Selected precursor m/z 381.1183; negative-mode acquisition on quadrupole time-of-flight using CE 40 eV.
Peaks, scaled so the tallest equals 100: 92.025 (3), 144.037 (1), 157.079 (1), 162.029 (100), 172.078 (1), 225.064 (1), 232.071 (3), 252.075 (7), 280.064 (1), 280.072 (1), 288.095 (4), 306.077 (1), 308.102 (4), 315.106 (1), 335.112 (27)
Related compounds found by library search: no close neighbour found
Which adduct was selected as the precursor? [M+HCOO]-
Formula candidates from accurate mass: C16H15F3N4O (+0.9 ppm), C9H23F2N4O3PS (+1.3 ppm), C12H23F3O5S (-5.2 ppm), C11H18F2N6O2S (+6.2 ppm), C18H18F2O4 (+8.3 ppm); 72 CHNOPSFCl formulas within 10 ppm
Give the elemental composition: C16H15F3N4O
Fragment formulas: 335.112 C16H14F3N4O-; 308.102 C15H13F3N3O-; 288.095 C15H12F2N3O-; 252.075 C12H9F3N3-; 162.029 C5H3F3N3-; 92.025 C4H2N3-
Losses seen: CH2O2 (formic acid from the adduct) to 335.112
Resolved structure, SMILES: O=C(NC1CC1)c1cccc(CNc2nccc(C(F)(F)F)n2)c1
